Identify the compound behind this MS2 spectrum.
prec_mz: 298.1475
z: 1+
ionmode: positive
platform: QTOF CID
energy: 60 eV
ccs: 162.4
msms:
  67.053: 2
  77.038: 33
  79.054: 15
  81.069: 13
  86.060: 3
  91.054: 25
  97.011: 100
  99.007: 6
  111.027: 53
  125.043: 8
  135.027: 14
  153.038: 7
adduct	[M+H]+
formula	C15H23NO3S
smiles	O=C(CCCc1cccs1)NC1(CCO)CCOCC1
